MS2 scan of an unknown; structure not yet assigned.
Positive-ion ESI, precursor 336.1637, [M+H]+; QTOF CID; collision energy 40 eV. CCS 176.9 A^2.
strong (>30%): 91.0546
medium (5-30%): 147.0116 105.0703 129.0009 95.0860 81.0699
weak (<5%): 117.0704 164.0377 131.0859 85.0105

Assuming [M+H]+, subtracting the adduct gives 336.1637 - 1.0073 = 335.1564 Da for the neutral.
10 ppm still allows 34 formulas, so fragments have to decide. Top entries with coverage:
C13H20F3N5O2 -1.5 ppm, 100%
C16H19F2N5O +2.0 ppm, 100%
C18H25NO3S +2.7 ppm, 100%
Peak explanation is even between C18H25NO3S and C13H20F3N5O2. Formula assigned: C18H25NO3S (+2.7 ppm, RDBE 7).
Product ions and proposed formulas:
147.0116 C5H7O3S+, loss of C13H19N
129.0009 C5H5O2S+, loss of C13H21NO
105.0703 C8H9+, loss of C10H17NO3S
95.0860 C7H11+, loss of C11H15NO3S
91.0546 C7H7+, loss of C11H19NO3S; benzyl/tropylium
Possible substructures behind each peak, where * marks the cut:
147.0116 *C(=O)C1CCS(=O)(=O)C1
105.0703 *C(*)Cc1ccccc1
95.0860 *CC1CCCCC1*
91.0546 *Cc1ccccc1
Which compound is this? N-(2-benzylcyclohexyl)-1,1-dioxo-1lambda6-thiolane-3-carboxamide, C18H25NO3S, SMILES O=C(NC1CCCCC1Cc1ccccc1)C1CCS(=O)(=O)C1.
